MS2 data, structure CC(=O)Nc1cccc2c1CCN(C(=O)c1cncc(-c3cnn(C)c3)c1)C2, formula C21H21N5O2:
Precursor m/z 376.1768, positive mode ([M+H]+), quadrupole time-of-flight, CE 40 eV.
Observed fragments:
MAJOR, > 30 %:
158.072 [C9H8N3+]	186.067 [C10H8N3O+]	188.082 [C10H10N3O+]	189.100
MODERATE, 5–30 %:
132.079	147.092 [C9H11N2+]	160.088 [C9H10N3+]
CCS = 193.8
